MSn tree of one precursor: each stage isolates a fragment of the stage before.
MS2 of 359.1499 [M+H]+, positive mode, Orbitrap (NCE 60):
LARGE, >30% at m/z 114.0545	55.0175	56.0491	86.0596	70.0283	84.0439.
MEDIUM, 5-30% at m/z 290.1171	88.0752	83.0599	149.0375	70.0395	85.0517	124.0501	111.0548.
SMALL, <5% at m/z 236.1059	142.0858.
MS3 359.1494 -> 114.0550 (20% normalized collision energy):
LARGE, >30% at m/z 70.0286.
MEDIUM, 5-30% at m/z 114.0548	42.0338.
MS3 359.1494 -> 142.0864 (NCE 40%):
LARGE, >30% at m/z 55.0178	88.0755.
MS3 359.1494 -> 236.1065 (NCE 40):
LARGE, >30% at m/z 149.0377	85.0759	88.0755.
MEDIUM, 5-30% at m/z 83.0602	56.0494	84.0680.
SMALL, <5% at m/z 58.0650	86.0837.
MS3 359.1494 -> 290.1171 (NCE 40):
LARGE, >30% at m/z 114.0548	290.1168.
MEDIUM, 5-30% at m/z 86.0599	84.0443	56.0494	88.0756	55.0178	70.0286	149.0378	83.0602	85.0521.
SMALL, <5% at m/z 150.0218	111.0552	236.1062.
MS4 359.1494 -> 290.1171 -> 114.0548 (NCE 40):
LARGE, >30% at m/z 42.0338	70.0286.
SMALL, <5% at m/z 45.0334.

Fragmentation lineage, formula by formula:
C13H23N6O4S+ -(C5H5N3O)-> C8H18N3O3S+
C13H23N6O4S+ -(C2H3N3)-> C11H20N3O4S+
- Predicted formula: C13H22N6O4S
- SMILES: O=C(CCn1cncn1)N1CCN(S(=O)(=O)N2CCOCC2)CC1
